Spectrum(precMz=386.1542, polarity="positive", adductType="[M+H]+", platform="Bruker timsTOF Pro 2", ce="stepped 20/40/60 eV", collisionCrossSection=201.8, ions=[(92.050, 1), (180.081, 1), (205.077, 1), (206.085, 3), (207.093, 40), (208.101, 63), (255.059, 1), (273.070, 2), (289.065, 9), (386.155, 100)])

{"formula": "C20H23N3O3S", "fragments": "207.093 C14H11N2+", "smiles": "Cc1cccn2cc(-c3cccc(S(=O)(=O)N4CC(C)OC(C)C4)c3)nc12"}
